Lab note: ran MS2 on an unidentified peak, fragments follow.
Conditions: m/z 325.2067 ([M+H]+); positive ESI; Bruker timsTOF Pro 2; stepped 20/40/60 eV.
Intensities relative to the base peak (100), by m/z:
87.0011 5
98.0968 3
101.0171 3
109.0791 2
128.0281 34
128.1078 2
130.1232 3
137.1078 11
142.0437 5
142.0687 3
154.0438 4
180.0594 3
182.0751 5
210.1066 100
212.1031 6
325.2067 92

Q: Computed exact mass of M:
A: 324.1984
Q: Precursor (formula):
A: C16H29N4OS+
Q: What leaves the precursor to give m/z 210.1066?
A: C6H13NO
Q: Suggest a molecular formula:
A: C16H28N4OS
Q: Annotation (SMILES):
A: Cc1nsc(N2CCC(CCN3CC(C)OC(C)C3)CC2)n1
Q: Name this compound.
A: 2,6-dimethyl-4-{2-[1-(3-methyl-1,2,4-thiadiazol-5-yl)piperidin-4-yl]ethyl}morpholine
